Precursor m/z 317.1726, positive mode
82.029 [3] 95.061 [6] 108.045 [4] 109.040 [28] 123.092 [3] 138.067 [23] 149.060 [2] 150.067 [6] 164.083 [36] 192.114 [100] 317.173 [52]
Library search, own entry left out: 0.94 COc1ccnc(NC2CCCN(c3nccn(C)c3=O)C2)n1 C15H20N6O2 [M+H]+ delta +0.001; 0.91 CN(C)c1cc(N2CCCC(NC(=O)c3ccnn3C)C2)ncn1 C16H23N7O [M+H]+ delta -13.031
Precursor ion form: [M+H]+
Which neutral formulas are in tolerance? C15H20N6O2 (+1.7 ppm), C14H24F4O3 (-2.6 ppm), C14H27F3O2S (-9.7 ppm); 32 CHNOPSFCl formulas within 10 ppm
Assigned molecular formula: C15H20N6O2
Determine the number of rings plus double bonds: 9
Inferred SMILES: CNC(=O)c1ccn(C2CCCN(c3nccc(OC)n3)C2)n1
Which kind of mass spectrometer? Bruker timsTOF Pro 2
Energy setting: 20/40/60 eV combined
CCS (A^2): 169.1
